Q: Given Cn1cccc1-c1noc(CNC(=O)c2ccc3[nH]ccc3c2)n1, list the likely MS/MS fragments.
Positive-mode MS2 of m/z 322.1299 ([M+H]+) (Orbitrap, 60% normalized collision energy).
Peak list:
| m/z (Th) | RA | assignment |
| --- | --- | --- |
| 144.0558 | 17 | C8H6N3+ |
| 144.0450 | 100 | C9H6NO+ |
| 134.0606 | 12 |  |
| 116.0500 | 2 | C8H6N+ |
